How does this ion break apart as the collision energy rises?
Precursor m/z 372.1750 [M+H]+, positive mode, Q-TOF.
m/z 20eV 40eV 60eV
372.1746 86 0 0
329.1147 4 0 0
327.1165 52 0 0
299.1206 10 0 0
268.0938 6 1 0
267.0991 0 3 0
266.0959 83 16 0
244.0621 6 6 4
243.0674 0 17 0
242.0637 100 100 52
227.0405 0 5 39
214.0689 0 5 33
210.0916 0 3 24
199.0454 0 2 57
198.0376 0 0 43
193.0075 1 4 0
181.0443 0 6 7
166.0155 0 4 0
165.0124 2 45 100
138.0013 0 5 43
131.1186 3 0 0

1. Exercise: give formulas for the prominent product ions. 327.1165 C18H19N2O2S+, 266.0959 C12H16N3O2S+, 242.0637 C14H12NOS+, 227.0405 C13H9NOS+, 214.0689 C13H12NS+, 199.0454 C12H9NS+, 198.0376 C12H8NS+, 138.0013 C6H4NOS+
2. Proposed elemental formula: C20H25N3O2S
3. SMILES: CCNC(=O)CN(CC)C(=O)c1cccnc1Sc1ccc(C)cc1C
